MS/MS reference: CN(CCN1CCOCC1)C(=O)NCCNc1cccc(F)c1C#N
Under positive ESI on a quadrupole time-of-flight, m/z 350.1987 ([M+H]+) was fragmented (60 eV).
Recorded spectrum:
70.0289 ... 22
70.0654 ... 13
84.0806 ... 10
88.0760 ... 3
89.0387 ... 3
95.0292 ... 10
101.0712 ... 91
109.0452 ... 8
114.0917 ... 100
116.0498 ... 13
122.0400 ... 12
127.0868 ... 23
135.0471 ... 4
136.0558 ... 17
142.0529 ... 3
143.0606 ... 5
146.0405 ... 20
161.0512 ... 6
162.0577 ... 3
163.0668 ... 77
